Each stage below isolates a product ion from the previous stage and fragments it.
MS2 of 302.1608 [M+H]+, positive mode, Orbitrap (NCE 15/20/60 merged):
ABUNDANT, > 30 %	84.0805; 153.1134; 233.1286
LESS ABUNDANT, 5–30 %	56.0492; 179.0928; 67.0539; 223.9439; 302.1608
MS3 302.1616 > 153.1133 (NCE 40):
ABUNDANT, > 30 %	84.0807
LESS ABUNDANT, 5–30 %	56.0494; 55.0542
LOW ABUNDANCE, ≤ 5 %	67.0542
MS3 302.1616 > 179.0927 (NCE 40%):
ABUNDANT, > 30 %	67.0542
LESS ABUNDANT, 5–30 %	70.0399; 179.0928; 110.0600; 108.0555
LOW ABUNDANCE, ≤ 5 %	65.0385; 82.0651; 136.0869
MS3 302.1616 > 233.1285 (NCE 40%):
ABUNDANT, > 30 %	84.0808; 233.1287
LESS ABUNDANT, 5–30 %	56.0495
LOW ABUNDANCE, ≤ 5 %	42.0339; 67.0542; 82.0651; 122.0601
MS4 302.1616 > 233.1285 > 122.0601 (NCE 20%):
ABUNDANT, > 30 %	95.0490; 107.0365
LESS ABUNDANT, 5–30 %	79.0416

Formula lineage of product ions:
C15H20N5O2+ -(C8H7NO2)-> C7H13N4+
C15H20N5O2+ -(C7H9NO)-> C8H11N4O+
C15H20N5O2+ -(C2H3N3)-> C13H17N2O2+ -(C6H9NO)-> C7H8NO+
Based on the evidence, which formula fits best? C15H19N5O2
2D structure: COc1cccc(NC(=O)N2CCCC2Cn2cncn2)c1
